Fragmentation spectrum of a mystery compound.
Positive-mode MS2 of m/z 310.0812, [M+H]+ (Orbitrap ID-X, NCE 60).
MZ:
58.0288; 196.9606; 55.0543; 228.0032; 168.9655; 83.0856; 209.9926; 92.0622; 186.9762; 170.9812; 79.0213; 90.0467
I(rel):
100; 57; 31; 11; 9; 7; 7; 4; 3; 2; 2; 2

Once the [M+H]+ adduct is accounted for, M = 310.0812 - 1.0073 = 309.0739 Da.
Elemental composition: C15H20BrNO, +3.5 ppm, RDBE 6.
MS2 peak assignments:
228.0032 C9H11BrNO+, loss of C6H10
209.9926 C9H9BrN+, loss of C6H12O
196.9606 C8H6BrO+, loss of C7H15N
168.9655 C7H6Br+, loss of C8H15NO
83.0856 C6H11+, loss of C9H10BrNO
58.0288 C2H4NO+, loss of C13H17Br
55.0543 C4H7+, loss of C11H14BrNO
Confirmed: Cc1ccc(C(=O)N(C)C2CCCCC2)cc1Br (C15H20BrNO).
